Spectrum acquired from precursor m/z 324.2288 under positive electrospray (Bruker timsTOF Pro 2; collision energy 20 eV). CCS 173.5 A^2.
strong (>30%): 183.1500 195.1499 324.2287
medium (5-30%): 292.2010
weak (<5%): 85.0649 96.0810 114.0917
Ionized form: [M+H]+
What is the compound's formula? C17H29N3O3
Neutral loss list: CH4O (methanol) to 292.2010
What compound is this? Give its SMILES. COC1(C(=O)N2CCCC(N3CCCCC3=O)C2)CCNCC1
